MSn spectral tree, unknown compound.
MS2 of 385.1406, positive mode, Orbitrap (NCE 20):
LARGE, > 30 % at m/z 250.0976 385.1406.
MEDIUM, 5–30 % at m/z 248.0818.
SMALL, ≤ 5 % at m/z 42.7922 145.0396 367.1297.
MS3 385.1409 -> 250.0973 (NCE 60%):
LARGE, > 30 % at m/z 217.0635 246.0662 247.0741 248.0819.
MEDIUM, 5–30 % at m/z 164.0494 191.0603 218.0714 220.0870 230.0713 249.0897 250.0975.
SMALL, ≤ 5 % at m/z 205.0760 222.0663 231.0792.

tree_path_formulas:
C21H17N6O2+ -(C6H5N3O)-> C15H12N3O+
Which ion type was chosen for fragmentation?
[M+H]+
Predicted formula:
C21H16N6O2
Structure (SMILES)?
O=C(Nc1cccc(Cn2nc3ccccn3c2=O)c1)c1ccc2cncn2c1
